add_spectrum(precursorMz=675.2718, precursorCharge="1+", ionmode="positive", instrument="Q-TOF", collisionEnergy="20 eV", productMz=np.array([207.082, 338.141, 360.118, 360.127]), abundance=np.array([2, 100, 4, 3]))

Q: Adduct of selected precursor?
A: [2M+H]+
Q: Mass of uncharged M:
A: 337.1326
Q: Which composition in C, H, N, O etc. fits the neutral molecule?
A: C17H20FNO5
